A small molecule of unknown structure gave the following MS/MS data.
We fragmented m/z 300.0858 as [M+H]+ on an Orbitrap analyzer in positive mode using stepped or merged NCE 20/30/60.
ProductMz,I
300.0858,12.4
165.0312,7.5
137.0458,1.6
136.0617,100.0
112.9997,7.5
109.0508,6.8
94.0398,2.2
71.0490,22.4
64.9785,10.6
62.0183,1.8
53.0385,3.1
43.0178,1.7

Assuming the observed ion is [M+H]+, M is 300.0858 - 1.0073 = 299.0785 Da.
Taking C10H14N5O4P from the 19 candidates at 5 ppm (+0.6 ppm error, RDBE 7).
Diagnostic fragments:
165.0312 C5H10O4P+, loss of C5H5N5
136.0617 C5H6N5+, loss of C5H9O4P
112.9997 CH6O4P+, loss of C9H9N5
71.0490 C4H7O+, loss of C6H8N5O3P
64.9785 H2O2P+, loss of C10H13N5O2
53.0385 C4H5+, loss of C6H10N5O4P
Any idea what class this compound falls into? Purines and purine derivatives
Record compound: Besifovir [C10H14N5O4P] Nc1ncc2ncn(CC3(OCP(=O)(O)O)CC3)c2n1
